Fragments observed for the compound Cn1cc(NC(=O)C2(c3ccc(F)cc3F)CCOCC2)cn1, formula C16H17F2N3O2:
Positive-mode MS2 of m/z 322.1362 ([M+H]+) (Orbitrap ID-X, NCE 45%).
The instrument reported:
| Peak m/z | relative abundance | label |
| ----- | ----- | ----- |
| 43.0179 | 3 | C2H3O+ |
| 55.0542 | 3 | C4H7+ |
| 68.0494 | 2 |  |
| 96.0556 | 5 | C4H6N3+ |
| 98.0711 | 9 | C4H8N3+ |
| 127.0353 | 100 | C7H5F2+ |
| 139.0353 | 12 | C8H5F2+ |
| 141.0147 | 4 |  |
| 141.0509 | 34 | C8H7F2+ |
| 147.0603 | 4 | C10H8F+ |
| 153.0509 | 43 | C9H7F2+ |
| 164.0432 | 6 | C10H6F2+ |
| 167.0666 | 100 | C10H9F2+ |
| 169.0460 | 5 | C9H7F2O+ |
| 179.0666 | 15 | C11H9F2+ |
| 197.0771 | 14 | C11H11F2O+ |
